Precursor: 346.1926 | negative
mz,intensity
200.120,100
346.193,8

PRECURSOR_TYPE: [M-H]-
Which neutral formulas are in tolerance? C22H25N3O (+0.3 ppm), C14H26F5N3O (+0.8 ppm), C15H22FN9 (+4.8 ppm); 28 CHNOPSFCl formulas within 10 ppm
Write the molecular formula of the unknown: C22H25N3O
PRECURSOR_FORMULA: C22H24N3O-
What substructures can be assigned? amide, benzene ring, pyrrolidine, imidazole
Tentative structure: Cc1ccc(C)c(CC(=O)N2CCCC2c2nc3cc(C)ccc3[nH]2)c1
Instrument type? Bruker timsTOF Pro 2
Which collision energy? 20 eV
Collision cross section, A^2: 191.0
